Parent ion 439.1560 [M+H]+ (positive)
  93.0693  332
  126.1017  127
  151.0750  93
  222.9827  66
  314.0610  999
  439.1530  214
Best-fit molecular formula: C20H27ClN4O3S
Give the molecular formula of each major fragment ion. 314.0610 C14H17ClNO3S+, 93.0693 C7H9+
Double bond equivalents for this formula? 9
Proposed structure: COc1ccc(Cl)cc1S(=O)(=O)N1C2CCC1CC(n1cc(C(C)(C)C)nn1)C2
MS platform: Orbitrap ID-X
CE: 30% (normalized)
